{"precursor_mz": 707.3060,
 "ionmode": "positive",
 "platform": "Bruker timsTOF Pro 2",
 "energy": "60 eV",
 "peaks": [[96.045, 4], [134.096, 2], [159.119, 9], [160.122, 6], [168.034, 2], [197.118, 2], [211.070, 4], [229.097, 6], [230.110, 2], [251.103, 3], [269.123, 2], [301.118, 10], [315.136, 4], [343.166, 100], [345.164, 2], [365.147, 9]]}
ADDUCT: [2M+Na]+
FORMULA: C19H22N2O4
SMILES: CCOC(=O)c1cc(C(=O)N2CC(c3ccc(C)cc3)CC2C)on1
